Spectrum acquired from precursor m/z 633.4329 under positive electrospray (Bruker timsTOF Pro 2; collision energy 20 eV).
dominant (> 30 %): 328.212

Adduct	[2M+Na]+
Formula	C16H27N5O
Fragments	328.212 C16H27N5NaO+
